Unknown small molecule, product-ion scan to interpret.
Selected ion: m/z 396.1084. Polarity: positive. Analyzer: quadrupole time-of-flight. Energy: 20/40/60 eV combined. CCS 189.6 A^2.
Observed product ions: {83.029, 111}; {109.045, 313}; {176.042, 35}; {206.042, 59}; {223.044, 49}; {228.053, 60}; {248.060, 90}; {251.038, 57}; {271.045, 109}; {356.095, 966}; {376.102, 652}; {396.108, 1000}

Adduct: [M+H]+
Neutral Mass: 395.1005
Precursor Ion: C17H14F4N5O2+
Fragments: 376.102 C17H13F3N5O2+; 356.095 C17H12F2N5O2+; 271.045 C10H6F3N4O2+; 251.038 C10H5F2N4O2+
Neutral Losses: FH (hydrogen fluoride) to 376.102
Formula: C17H13F4N5O2
Rdbe: 12
Groups: amide; methoxy; benzene ring; pyrazole; trifluoromethyl; aryl fluoride
Smiles: COc1ccc(-n2ncc(C(=O)Nc3cc(C)cc(F)c3)c2C(F)(F)F)nn1
